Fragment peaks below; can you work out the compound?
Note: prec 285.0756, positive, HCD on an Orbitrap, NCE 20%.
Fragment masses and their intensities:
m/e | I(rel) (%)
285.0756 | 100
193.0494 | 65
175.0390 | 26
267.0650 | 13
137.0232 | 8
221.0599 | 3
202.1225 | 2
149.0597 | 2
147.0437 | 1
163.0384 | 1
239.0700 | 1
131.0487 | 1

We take [M+H]+, so the intact neutral weighs 285.0756 - 1.0073 = 284.0683 Da.
There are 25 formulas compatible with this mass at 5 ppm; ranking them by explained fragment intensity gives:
C16H12O5 -0.5 ppm, 98%
C14H14F2O2S +0.2 ppm, 96%
C8H14ClFN4O4 -1.5 ppm, 93%
C7H14FN4O5P -0.9 ppm, 92%
Tie-break: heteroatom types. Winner C16H12O5 (-0.5 ppm, RDBE 11); runner-up C14H14F2O2S needs more element kinds.
Given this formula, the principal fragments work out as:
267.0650 C16H11O4+, loss of water (H2O)
193.0494 C10H9O4+, loss of C6H4O
175.0390 C10H7O3+, loss of C6H6O2
137.0232 C7H5O3+, loss of C9H8O2
Top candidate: Sappanone a, C16H12O5, SMILES O=C1C(=Cc2ccc(O)c(O)c2)COc2cc(O)ccc21
Exact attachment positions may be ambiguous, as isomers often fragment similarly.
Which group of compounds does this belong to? Phenylpropanoids and polyketides > Homoisoflavonoids
Which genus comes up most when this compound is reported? Biancaea
